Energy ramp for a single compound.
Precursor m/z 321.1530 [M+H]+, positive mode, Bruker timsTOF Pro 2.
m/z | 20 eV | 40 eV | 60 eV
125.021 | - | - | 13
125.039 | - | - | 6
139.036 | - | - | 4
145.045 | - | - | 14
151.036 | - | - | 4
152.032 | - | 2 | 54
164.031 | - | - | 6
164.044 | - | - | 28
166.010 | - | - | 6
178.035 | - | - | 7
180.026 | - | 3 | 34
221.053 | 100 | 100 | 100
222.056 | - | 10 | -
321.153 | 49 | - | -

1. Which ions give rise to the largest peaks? 221.053 C11H7F2N2O+
2. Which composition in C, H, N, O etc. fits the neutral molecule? C16H18F2N4O
3. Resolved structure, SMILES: CN(C(=O)c1cn(C)nc1-c1ccc(F)cc1F)C1CCNC1
